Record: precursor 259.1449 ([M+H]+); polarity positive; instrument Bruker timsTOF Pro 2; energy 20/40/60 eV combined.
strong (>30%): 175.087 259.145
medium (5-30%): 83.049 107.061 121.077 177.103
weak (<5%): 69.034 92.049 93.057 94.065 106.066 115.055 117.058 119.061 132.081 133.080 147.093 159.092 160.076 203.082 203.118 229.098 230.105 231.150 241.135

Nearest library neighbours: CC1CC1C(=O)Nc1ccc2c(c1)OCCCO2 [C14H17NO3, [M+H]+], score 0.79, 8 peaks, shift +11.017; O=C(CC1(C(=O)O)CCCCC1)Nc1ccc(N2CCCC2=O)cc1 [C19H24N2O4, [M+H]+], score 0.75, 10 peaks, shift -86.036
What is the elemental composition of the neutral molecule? C15H18N2O2
Label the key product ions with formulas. 177.103 C10H13N2O+, 175.087 C10H11N2O+, 121.077 C7H9N2+, 107.061 C6H7N2+, 83.049 C5H7O+
Output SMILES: CC1CC1C(=O)Nc1ccc(N2CCCC2=O)cc1
